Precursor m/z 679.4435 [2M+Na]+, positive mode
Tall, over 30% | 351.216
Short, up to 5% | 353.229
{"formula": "C19H28N4O", "instrument": "Bruker timsTOF Pro 2", "collision_energy": "20/40/60 eV combined", "ccs": "267.6"}
